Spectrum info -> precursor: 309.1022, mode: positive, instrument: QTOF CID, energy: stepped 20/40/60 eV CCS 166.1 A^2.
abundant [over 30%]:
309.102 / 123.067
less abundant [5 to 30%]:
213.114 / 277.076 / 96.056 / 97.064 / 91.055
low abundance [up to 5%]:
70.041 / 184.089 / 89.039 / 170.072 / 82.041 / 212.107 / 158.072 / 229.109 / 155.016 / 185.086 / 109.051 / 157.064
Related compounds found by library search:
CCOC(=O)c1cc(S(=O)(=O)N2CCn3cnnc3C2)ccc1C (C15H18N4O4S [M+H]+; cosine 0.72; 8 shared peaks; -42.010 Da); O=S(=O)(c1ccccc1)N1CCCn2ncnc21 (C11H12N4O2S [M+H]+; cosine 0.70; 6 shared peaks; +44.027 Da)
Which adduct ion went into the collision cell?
[M+H]+
Which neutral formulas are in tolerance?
C13H16N4O3S (+2.0 ppm), C18H13FN2O2 (-3.8 ppm), C7H16ClF3N6O2 (-8.5 ppm); 56 CHNOPSFCl formulas within 10 ppm
Top-ranked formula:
C13H16N4O3S
Neutral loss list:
CH4O (methanol) to 277.076
Give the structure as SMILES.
c1(COC)cccc(S(=O)(=O)N2CCn3cnnc3C2)c1
